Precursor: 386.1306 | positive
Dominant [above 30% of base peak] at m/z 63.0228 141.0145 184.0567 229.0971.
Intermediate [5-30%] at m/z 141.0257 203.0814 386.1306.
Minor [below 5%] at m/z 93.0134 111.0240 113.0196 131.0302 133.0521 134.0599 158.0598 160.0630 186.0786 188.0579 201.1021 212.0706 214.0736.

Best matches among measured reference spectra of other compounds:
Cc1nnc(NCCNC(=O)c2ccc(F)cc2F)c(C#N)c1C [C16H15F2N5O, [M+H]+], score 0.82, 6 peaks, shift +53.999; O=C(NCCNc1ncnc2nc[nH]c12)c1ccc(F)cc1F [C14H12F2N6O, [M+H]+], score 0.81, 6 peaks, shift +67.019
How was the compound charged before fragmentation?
[M+H]+
Determine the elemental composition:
C20H17F2N3O3
Assigned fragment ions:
229.0971 C13H13N2O2+; 184.0567 C9H8F2NO+; 141.0145 C7H3F2O+
Elucidated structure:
COc1ccc(-c2ccc(=O)n(CCNC(=O)c3c(F)cccc3F)n2)cc1
MS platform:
Orbitrap ID-X, MSn scans merged into one pseudo-MS2
Energy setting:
stepped or merged NCE 20/30/40/60
